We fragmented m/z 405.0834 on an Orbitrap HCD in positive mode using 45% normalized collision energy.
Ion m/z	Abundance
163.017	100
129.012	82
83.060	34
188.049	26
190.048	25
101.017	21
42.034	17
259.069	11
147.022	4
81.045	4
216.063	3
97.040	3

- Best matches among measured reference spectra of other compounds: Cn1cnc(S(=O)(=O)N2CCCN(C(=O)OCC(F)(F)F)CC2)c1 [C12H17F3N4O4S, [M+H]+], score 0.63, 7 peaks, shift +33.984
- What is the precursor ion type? [M+H]+
- What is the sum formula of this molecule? C15H15F3N4O4S
- Loss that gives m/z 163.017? C11H9F3N2O
- In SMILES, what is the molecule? Cn1cnc(S(=O)(=O)NC2CCN(c3cccc(OC(F)(F)F)c3)C2=O)c1
- What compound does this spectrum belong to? 1-methyl-N-{2-oxo-1-[3-(trifluoromethoxy)phenyl]pyrrolidin-3-yl}-1H-imidazole-4-sulfonamide
